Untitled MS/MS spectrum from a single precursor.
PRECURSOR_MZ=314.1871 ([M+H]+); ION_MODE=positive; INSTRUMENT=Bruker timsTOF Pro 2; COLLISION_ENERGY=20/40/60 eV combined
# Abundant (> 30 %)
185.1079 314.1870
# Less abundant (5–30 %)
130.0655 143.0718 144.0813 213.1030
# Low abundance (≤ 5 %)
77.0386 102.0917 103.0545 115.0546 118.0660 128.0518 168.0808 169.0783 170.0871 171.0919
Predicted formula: C18H23N3O2. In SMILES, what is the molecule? Cc1nn(-c2ccccc2)c(C)c1CC(=O)N1CCOCC1C. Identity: 2-(3,5-dimethyl-1-phenyl-1H-pyrazol-4-yl)-1-(3-methylmorpholin-4-yl)ethan-1-one.
